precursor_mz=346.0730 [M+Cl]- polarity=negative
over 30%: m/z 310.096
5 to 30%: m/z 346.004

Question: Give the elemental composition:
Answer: C14H18ClN3O3
Question: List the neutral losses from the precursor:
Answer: ClH (hydrogen chloride) to 310.096
Question: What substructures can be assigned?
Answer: urea, carbamate, benzene ring, piperazine, aryl chloride
Question: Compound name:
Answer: ethyl 4-[(3-chlorophenyl)carbamoyl]piperazine-1-carboxylate
Question: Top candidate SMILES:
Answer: C(=O)(OCC)N1CCN(C(=O)Nc2cccc(Cl)c2)CC1
Question: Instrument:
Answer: Orbitrap ID-X
Question: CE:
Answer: NCE 15
